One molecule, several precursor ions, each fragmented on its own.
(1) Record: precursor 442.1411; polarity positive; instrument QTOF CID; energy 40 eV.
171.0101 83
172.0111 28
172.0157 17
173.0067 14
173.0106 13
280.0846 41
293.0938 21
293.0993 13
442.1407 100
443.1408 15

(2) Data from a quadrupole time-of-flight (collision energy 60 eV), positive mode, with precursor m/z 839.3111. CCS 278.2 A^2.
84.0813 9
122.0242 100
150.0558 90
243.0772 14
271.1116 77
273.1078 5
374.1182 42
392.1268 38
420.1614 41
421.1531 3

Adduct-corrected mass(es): 419.1519 from 442.1411 as [M+Na]+; 419.1519 from 839.3111 as [2M+H]+.
Formula: C20H25N3O5S
Fragments: from the [M+Na]+ precursor, 171.0101 C7H7O3S+
Name: 2-ethoxy-N-[4-methoxy-3-(piperidine-1-sulfonyl)phenyl]pyridine-3-carboxamide
Smiles: c1(C(=O)Nc2ccc(OC)c(S(=O)(=O)N3CCCCC3)c2)cccnc1OCC
